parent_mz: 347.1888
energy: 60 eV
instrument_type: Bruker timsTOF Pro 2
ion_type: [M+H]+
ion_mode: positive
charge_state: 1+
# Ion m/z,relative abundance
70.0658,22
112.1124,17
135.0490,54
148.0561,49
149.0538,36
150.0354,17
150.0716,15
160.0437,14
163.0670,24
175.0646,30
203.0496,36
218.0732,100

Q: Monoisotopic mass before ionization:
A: 346.1805
Q: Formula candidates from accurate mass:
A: C19H27N2O2P (+1.5 ppm), C18H23FN4O2 (+2.9 ppm), C13H23F5N4O (+6.7 ppm), C13H26N6O3S (+8.1 ppm); 42 CHNOPSFCl formulas within 10 ppm
Q: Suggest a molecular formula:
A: C18H23FN4O2
Q: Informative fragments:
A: 70.0658 = pyrrolinium (proline/pyrrolidine immonium)
Q: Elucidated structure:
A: CC(O)CC1CCCN1C(=O)Nc1cc(-c2ccc(F)cc2)n(C)n1
